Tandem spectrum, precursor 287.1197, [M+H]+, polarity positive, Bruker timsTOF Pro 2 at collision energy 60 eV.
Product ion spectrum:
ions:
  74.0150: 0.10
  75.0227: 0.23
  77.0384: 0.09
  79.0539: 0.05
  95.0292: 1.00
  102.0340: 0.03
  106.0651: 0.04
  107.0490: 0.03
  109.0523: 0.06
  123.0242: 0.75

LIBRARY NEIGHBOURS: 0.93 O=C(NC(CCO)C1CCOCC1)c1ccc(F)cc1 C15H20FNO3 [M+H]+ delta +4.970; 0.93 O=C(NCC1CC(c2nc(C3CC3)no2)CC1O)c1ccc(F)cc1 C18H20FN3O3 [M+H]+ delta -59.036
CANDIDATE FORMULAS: C10H21Cl2FN4 (-1.1 ppm), C16H15FN2O2 (+2.3 ppm), C9H23N2O4PS (+2.8 ppm), C13H19ClF4 (+4.5 ppm), C19H14N2O (+6.3 ppm); 31 CHNOPSFCl formulas within 10 ppm
FORMULA: C16H15FN2O2
FRAGMENTS: 123.0242 C7H4FO+; 95.0292 C6H4F+; 75.0227 C6H3+
GROUPS: amide, benzene ring, aryl fluoride
SMILES: CC(=O)Nc1cccc(NC(=O)c2ccccc2F)c1C
NAME: N-(3-acetamido-2-methylphenyl)-2-fluorobenzamide
